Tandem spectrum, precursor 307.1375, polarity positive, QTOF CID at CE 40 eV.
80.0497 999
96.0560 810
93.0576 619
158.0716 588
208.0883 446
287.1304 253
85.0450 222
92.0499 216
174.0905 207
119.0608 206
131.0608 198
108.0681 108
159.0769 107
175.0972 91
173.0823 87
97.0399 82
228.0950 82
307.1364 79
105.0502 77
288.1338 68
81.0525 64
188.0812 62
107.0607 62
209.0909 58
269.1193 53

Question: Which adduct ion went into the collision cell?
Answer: [M+NH4]+
Question: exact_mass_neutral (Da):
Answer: 289.1038
Question: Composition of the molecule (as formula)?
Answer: C12H14F3N3O2
Question: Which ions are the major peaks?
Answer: 208.0883 C10H11FN3O+; 188.0812 C10H10N3O+; 158.0716 C9H8N3+; 131.0608 C8H7N2+; 119.0608 C7H7N2+; 108.0681 C6H8N2+; 107.0607 C6H7N2+; 80.0497 C5H6N+
Question: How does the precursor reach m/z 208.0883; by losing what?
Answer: C2H7F2NO
Question: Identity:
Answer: 2-(morpholin-4-yl)-N-(2,2,2-trifluoroethyl)pyridine-3-carboxamide
Question: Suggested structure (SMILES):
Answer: O=C(NCC(F)(F)F)c1cccnc1N1CCOCC1
